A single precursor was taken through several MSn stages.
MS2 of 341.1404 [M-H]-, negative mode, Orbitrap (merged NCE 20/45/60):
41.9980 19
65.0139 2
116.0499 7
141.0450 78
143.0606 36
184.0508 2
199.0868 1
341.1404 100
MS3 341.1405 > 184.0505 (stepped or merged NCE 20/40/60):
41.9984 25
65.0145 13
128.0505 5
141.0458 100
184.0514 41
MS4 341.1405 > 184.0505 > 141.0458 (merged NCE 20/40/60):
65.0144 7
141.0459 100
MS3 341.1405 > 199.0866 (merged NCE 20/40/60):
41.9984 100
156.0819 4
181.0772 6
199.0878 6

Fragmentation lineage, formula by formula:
C21H17N4O- -(C11H11N)-> C10H6N3O- -(CHNO)-> C9H5N2-
C21H17N4O- -(C9H6N2)-> C12H11N2O-
{"formula": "C21H18N4O", "smiles": "Cc1ccc2nc(C)c(C(=O)NN=Cc3c[nH]c4ccccc34)cc2c1"}
